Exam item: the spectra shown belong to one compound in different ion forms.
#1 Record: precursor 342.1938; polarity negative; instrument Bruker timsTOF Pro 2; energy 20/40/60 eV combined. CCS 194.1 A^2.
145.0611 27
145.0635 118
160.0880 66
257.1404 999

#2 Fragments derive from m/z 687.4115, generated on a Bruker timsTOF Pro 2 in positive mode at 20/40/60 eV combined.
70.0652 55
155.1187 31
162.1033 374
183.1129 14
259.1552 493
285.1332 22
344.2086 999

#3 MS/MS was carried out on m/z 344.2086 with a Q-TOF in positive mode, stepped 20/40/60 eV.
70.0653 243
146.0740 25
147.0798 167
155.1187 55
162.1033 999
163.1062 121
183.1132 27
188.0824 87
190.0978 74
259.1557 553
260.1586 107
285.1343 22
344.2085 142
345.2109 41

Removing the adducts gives 343.2011 from 342.1938 as [M-H]-; 343.2021 from 687.4115 as [2M+H]+; 343.2013 from 344.2086 as [M+H]+.
Which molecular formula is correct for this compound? C18H25N5O2. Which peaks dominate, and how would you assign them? from the [M+H]+ precursor, 259.1557 C14H19N4O+, 190.0978 C10H12N3O+, 188.0824 C10H10N3O+, 162.1033 C9H12N3+, 70.0653 C4H8N+. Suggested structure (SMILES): Cc1nc2cc(NC(=O)C3CCCN3C(=O)NC(C)C)ccc2n1C.
